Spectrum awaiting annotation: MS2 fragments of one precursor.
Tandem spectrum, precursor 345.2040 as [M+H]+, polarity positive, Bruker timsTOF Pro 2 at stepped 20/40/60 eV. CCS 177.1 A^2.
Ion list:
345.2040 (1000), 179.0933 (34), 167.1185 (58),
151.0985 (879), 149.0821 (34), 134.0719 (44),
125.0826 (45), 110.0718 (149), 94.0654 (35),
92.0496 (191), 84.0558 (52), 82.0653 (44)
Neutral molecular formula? C17H24N6O2. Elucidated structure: COCCN(Cc1cccnc1)C(=O)C1Cn2c(C)nnc2CN1C.
